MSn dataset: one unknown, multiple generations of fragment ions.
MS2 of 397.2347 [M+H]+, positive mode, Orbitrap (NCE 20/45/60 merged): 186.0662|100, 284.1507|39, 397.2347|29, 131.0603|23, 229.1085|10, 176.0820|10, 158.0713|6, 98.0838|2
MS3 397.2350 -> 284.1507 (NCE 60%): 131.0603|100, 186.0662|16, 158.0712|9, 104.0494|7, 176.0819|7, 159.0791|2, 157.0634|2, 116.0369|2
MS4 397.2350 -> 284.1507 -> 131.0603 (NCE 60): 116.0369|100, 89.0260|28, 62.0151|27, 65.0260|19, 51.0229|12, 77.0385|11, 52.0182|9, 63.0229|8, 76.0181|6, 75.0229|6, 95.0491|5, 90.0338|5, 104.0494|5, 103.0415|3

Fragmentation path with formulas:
C21H29N6O2+ -(C6H11NO)-> C15H18N5O+ -(C7H11N3O)-> C8H7N2+
Question: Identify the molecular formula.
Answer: C21H28N6O2
Question: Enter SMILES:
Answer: C1CN(C(=O)c2ccc3c(NC)ncnc3c2)CCN1CC(=O)N1CCCCC1
